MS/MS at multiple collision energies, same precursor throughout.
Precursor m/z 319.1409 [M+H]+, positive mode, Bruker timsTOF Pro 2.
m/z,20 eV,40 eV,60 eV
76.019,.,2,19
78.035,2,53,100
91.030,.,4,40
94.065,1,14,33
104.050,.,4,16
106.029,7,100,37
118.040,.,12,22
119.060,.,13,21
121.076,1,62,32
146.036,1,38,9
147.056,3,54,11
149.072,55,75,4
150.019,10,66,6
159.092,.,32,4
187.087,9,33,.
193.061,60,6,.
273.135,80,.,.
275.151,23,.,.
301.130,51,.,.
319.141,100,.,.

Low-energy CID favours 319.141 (C15H19N4O4+), whereas high-energy CID favours 78.035 (C5H4N+).
Formula: C15H18N4O4
Smiles: CC(NC(=O)c1ccnc(C(=O)O)c1)c1nc(C(C)(C)C)no1
